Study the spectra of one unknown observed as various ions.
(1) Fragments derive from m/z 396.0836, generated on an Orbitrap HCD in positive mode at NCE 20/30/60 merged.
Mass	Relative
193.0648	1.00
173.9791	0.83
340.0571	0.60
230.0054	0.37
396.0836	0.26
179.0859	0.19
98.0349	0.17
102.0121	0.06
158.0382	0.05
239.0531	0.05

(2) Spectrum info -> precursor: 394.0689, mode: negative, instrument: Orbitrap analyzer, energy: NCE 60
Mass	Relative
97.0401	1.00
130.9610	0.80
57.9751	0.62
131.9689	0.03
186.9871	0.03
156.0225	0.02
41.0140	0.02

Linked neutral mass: 395.0763 from 396.0836 as [M+H]+; 395.0762 from 394.0689 as [M-H]-
Molecular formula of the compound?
C20H17N3O2S2
Which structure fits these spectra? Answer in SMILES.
c1cccc2c1-c1ccc(C(=O)CSc3nnc(NC(=O)CC)s3)cc1C2
